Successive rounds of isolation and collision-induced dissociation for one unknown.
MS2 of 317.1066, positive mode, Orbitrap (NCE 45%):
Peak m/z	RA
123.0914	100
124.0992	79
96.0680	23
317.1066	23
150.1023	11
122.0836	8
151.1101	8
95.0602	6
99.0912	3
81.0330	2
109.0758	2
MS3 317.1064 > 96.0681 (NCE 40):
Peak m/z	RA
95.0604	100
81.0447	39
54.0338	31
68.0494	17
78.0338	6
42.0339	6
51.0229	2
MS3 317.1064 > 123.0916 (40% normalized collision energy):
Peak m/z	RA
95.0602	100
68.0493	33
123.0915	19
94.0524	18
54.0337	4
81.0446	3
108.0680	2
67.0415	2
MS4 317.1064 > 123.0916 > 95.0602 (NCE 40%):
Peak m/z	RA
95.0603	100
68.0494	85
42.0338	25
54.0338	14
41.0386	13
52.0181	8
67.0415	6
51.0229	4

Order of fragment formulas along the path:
C15H17N4O2S+ -(C10H9N2O2S)-> C5H8N2+
C15H17N4O2S+ -(C8H6N2O2S)-> C7H11N2+ -(C2H4)-> C5H7N2+
- which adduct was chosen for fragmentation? [M+H]+
- Neutral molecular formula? C15H16N4O2S
- Structure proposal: CCn1cnc2c1CN(S(=O)(=O)c1ccc(C#N)cc1)CC2
- So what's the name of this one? 4-({3-ETHYL-3H,4H,5H,6H,7H-IMIDAZO[4,5-C]PYRIDIN-5-YL}SULFONYL)BENZONITRILE
